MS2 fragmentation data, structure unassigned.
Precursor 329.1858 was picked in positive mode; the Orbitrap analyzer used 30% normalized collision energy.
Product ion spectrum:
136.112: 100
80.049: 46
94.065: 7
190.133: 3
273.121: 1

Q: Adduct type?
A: [M+H]+
Q: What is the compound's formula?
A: C19H24N2O3
Q: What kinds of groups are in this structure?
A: amide, benzene ring
Q: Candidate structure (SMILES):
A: c1ccn(C(CC(C)C)C(=O)Nc2ccc3c(c2)OCCCO3)c1
